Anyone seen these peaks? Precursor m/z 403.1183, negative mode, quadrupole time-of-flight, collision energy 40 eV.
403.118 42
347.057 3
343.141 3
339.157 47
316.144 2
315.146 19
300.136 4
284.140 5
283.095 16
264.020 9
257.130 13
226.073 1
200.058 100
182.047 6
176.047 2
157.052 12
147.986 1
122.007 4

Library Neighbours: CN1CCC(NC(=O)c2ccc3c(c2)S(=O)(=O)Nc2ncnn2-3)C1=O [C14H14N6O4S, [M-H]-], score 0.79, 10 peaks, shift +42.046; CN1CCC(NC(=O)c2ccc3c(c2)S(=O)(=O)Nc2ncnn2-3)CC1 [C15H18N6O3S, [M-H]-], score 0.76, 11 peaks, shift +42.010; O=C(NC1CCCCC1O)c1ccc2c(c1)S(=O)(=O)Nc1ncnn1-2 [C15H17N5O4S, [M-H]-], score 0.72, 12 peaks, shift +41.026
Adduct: [M-H]-
Neutral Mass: 404.1267
Candidate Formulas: C12H18ClF5N8 (-1.8 ppm), C15H22F2N6OS2 (-2.2 ppm), C17H20N6O4S (-2.7 ppm), C10H17F5N10S (-5.6 ppm), C15H17ClN10O2 (+7.7 ppm); 182 CHNOPSFCl formulas within 10 ppm
Formula: C17H20N6O4S
Precursor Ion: C17H19N6O4S-
Fragments: 339.157 C17H19N6O2-; 283.095 C13H11N6O2-; 257.130 C15H17N2O2-; 200.058 C9H6N5O-; 157.052 C8H5N4-
Groups: amide, lactam, sulfonamide, benzene ring
Smiles: CC(C)(C)N1CC(NC(=O)c2ccc3c(c2)S(=O)(=O)Nc2ncnn2-3)CC1=O
